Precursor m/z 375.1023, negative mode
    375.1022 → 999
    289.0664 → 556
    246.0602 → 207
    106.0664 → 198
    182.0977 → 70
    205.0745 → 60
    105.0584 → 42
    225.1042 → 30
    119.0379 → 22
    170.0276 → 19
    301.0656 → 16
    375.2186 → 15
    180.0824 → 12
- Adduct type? [M-H]-
- Candidate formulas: C18H20N2O5S (+0.8 ppm), C10H19ClF6N4O2 (-1.3 ppm), C21H16F4O2 (+2.5 ppm), C20H18F2O5 (-7.1 ppm), C17H21N4O2PS (-7.2 ppm); 137 CHNOPSFCl formulas within 10 ppm
- Predicted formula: C18H20N2O5S
- Can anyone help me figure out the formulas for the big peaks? 289.0664 C14H13N2O3S-, 246.0602 C13H12NO2S-, 106.0664 C7H8N-
- Structure, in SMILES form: Cc1cccc(NS(=O)(=O)c2cccc(C(=O)NCC(C)C(=O)O)c2)c1
- Instrument: Bruker timsTOF Pro 2
- Collision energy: stepped 20/40/60 eV
- Collision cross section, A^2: 180.5
